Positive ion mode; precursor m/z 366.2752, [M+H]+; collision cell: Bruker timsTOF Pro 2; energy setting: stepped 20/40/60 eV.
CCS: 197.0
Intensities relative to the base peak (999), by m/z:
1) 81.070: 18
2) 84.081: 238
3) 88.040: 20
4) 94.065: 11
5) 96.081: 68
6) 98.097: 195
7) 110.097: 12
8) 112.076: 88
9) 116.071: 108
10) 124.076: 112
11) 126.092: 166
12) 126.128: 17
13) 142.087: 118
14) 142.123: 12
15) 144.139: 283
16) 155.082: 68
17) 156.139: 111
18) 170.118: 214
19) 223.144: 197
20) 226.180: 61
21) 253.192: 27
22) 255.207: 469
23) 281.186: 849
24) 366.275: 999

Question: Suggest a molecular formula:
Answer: C20H35N3O3
Question: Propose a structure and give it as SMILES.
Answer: CCOCC1CCCN(C(=O)C2CCCN(C(=O)NC3CCCC3)C2)C1
